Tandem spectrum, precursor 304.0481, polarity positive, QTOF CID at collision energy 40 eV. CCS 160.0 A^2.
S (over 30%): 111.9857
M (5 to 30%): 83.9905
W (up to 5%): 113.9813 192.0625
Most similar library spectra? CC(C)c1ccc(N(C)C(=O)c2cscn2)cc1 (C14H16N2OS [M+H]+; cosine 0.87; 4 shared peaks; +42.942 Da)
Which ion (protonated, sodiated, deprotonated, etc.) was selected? [M+H]+
Exact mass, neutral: 303.0402
From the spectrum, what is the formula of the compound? C10H8F3N5OS
Product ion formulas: 111.9857 C4H2NOS+; 83.9905 C3H2NS+
Which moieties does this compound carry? amide; thiazole; trifluoromethyl
Best-matching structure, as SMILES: O=C(c1cscn1)N1CCn2c(nnc2C(F)(F)F)C1
